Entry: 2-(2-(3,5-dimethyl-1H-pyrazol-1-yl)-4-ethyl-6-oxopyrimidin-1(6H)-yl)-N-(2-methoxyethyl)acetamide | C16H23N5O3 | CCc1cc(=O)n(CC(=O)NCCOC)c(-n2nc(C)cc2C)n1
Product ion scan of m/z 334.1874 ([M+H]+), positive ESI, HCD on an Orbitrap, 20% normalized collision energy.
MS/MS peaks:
(116.071, 5%)  (219.124, 22%)  (231.124, 12%)  (259.119, 50%)  (334.187, 100%)
